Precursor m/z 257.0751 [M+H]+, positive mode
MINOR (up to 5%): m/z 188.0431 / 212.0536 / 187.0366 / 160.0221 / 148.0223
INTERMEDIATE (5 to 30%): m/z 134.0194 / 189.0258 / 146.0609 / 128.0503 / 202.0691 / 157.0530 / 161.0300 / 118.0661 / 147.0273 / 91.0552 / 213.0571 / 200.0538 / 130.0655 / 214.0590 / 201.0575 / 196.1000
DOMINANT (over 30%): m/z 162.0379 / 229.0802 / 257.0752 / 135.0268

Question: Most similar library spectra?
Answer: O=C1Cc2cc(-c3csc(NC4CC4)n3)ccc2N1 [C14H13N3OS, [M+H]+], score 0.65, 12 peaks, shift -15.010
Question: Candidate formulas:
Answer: C11H13FN2O2S (-1.4 ppm), C6H14ClFN6S (+2.0 ppm), C8H11F3N2O4 (+2.9 ppm), C14H12N2OS (+3.1 ppm), C6H8F4N6O (-6.8 ppm); 27 CHNOPSFCl formulas within 10 ppm
Question: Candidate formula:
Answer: C14H12N2OS
Question: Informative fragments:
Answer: 91.0552 = benzyl/tropylium
Question: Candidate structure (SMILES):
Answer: O=C1Cc2cc(-c3csc(C4CC4)n3)ccc2N1
Question: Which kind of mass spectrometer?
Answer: Bruker timsTOF Pro 2
Question: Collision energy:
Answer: 40 eV
Question: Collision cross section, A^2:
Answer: 162.2
